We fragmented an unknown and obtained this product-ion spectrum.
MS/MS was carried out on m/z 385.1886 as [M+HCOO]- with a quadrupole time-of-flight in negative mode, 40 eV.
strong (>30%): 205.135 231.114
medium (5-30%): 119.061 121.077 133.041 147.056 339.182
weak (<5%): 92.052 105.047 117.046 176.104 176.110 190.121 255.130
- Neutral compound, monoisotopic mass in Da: 340.1899
- What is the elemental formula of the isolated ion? C20H25N4O4-
- Molecular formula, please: C19H24N4O2
- Propose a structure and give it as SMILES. CC(C)CC(=O)Nc1cccc(CNC(=O)NCc2cccnc2)c1
